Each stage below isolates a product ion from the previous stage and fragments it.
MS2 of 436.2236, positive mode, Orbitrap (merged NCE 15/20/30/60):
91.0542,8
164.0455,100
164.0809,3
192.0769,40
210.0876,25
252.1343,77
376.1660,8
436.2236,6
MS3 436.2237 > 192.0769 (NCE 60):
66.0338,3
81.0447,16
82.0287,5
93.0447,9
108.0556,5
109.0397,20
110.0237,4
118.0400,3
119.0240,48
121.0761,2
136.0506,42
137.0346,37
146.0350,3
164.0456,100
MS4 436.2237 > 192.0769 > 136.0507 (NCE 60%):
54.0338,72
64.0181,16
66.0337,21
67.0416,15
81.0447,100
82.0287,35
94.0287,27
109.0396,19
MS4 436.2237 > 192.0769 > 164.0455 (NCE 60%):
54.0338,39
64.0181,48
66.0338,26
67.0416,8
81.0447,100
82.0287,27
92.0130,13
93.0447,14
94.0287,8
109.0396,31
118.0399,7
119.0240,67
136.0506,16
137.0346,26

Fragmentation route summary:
C25H30N3O4+ -(C16H20O2)-> C9H10N3O2+ -(C3H4O)-> C6H6N3O+
C25H30N3O4+ -(C16H20O2)-> C9H10N3O2+ -(C2H4)-> C7H6N3O2+
Adduct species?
[M+H]+
State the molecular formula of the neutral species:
C25H29N3O4
Structure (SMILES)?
CC(C)OCCCN1CC2=C(C1=O)C(c1ccc(OCc3ccccc3)cc1)NC(=O)N2
Common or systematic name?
4-(4-(benzyloxy)phenyl)-6-(3-isopropoxypropyl)-3,4,6,7-tetrahydro-1H-pyrrolo(3,4-d)pyrimidine-2,5-dione
